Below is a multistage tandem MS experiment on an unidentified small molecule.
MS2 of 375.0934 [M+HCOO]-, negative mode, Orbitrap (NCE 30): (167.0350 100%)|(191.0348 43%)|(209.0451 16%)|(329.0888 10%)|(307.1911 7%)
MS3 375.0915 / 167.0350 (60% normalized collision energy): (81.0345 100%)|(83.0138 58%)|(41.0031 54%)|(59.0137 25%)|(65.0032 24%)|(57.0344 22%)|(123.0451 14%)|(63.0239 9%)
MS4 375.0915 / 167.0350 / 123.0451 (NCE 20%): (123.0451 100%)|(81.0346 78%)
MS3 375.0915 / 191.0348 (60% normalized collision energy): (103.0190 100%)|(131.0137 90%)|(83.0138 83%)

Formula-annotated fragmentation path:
C15H19O11-, minus C7H12O7 gives C8H7O4-, minus CO2 gives C7H7O2-
C15H19O11-, minus C5H12O7 gives C10H7O4-
Question: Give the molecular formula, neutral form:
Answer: C14H18O9
Question: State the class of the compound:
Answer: Organic oxygen compounds > Organooxygen compounds > Carbohydrates and carbohydrate conjugates
Question: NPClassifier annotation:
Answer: Polyketides / Phloroglucinols / Acyl phloroglucinols
Question: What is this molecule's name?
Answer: Phloracetophenone 4'-O-glucoside
Question: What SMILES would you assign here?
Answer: CC(=O)c1c(O)cc(OC2OC(CO)C(O)C(O)C2O)cc1O
